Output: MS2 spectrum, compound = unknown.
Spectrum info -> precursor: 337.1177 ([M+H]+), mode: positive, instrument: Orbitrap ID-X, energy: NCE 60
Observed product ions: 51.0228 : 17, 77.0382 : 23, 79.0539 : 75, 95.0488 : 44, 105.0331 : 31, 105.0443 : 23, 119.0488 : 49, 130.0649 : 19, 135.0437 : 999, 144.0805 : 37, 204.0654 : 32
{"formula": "C19H16N2O4", "smiles": "Cc1ccc(-c2cc(C(=O)NCc3ccc4c(c3)OCO4)no2)cc1"}
